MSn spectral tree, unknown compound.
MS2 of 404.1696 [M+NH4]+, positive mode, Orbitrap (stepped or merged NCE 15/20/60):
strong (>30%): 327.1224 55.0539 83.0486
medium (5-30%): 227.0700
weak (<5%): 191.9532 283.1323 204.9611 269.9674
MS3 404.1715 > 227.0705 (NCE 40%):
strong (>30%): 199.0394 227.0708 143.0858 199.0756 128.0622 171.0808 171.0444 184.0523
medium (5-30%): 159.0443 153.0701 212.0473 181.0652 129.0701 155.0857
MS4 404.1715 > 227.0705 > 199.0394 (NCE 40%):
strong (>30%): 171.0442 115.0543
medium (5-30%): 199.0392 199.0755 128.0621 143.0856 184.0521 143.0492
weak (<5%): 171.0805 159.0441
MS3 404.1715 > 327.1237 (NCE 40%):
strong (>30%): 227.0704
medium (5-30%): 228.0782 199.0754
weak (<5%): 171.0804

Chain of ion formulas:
C21H26NO7+ -(C7H15NO4)-> C14H11O3+ -(C2H4)-> C12H7O3+
C21H26NO7+ -(C2H7NO2)-> C19H19O5+
formula	C21H22O7
smiles	CC=C(C)C(=O)OC1C(OC(C)=O)c2c(ccc3ccc(=O)oc23)OC1(C)C
name	DL-Praeruptorin A
main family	Apiaceae
